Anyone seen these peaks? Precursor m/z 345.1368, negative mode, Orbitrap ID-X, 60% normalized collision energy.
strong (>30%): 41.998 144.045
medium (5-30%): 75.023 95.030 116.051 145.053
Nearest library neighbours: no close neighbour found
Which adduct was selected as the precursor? [M-H]-
Based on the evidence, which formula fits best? C17H19FN4O3
Deduce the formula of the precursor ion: C17H18FN4O3-
Which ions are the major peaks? 95.030 C6H4F-; 75.023 C6H3-; 41.998 CNO-
Propose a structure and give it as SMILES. Cc1c(NC(=O)N2CC(=O)N(C)C(C)C2)noc1-c1ccccc1F
